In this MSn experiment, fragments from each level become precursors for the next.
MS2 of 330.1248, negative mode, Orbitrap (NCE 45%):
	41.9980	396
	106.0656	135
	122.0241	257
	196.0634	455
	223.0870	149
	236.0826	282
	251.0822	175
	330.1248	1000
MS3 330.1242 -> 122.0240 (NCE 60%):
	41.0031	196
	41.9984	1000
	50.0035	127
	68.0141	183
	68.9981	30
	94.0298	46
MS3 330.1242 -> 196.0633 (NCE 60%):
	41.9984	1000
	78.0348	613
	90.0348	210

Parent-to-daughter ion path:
C20H16N3O2- -(C8H8NO)-> C12H8N2O-
{"adduct": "[M-H]-", "formula": "C20H17N3O2", "smiles": "CN(C(=O)c1ccc(NC(=O)c2ccncc2)cc1)c1ccccc1"}
